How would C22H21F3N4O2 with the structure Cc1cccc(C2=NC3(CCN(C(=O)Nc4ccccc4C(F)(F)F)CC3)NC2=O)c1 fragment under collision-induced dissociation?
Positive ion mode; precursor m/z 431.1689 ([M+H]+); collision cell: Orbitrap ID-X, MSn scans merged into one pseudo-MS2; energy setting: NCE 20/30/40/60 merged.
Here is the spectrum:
          MZ    intensity   Annotation
     54.0338            6       C3H4N+
     55.0542            4        C4H7+
     65.0385           17        C5H5+
     67.0416            5       C4H5N+
     70.0651            4       C4H8N+
     82.0651           10       C5H8N+
     91.0541           21        C7H7+
     97.0396            9     C4H5N2O+
    118.0650           62       C8H8N+
    125.0708            5     C6H9N2O+
    128.0619            7
    187.1230            5    C12H15N2+
    198.0913            9    C13H12NO+
    199.1229           19    C13H15N2+
    227.1179            7   C14H15N2O+
    242.0925           16  C13H12N3O2+
    242.1287            5   C14H16N3O+
    244.1445           15   C14H18N3O+
    270.1237          100  C15H16N3O2+
    431.1695            4 C22H22F3N4O2+
